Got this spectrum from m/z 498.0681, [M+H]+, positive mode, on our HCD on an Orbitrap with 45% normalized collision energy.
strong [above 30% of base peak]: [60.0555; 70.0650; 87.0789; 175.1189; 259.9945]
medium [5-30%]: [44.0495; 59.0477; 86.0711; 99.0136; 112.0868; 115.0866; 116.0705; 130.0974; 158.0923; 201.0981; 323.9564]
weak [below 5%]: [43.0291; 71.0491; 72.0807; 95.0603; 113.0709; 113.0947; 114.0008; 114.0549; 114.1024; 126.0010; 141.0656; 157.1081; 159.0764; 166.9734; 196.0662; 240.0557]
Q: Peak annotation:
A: 175.1189 C6H15N4O2+, 116.0705 C5H10NO2+, 87.0789 C3H9N3+, 70.0650 C4H8N+, 60.0555 CH6N3+
Q: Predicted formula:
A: C17H19N7O5S3
Q: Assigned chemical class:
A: Carboxylic acids and derivatives / Amino acids, peptides, and analogues
Q: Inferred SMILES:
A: NC(N)=NCCCC(NC(=O)c1sccc1NS(=O)(=O)c1cccc2nsnc12)C(=O)O
